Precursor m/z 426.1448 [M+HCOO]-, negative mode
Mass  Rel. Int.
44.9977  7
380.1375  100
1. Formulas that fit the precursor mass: C14H25FN3O6P (+0.3 ppm), C19H19F4N3O (+0.5 ppm), C11H24ClN9O2S (+1.0 ppm), C15H28Cl2F3NO2 (+4.4 ppm); 49 CHNOPSFCl formulas within 5 ppm
2. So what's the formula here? C19H19F4N3O
3. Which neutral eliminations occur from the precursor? CH2O2 (formic acid from the adduct) to 380.1375
4. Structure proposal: O=C(NC1CCN(CC(F)(F)F)CC1)c1ccc(-c2cccc(F)c2)nc1
5. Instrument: Orbitrap ID-X
6. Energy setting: 20% (normalized)
